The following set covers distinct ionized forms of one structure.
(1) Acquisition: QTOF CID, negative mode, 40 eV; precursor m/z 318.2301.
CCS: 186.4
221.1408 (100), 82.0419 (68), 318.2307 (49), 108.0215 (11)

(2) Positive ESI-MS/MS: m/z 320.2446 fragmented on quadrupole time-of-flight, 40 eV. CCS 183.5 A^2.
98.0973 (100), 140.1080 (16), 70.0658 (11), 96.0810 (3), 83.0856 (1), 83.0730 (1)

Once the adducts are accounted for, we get 319.2374 from 318.2301 as [M-H]-, 319.2373 from 320.2446 as [M+H]+.
{"formula": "C17H29N5O", "fragments": "from the [M-H]- precursor, 221.1408 C11H17N4O-, 108.0215 C4H2N3O-, 82.0419 C3H4N3-", "smiles": "CC1CC(C(=O)Nc2ccn(C3CCN(C)CC3)n2)CCN1C"}
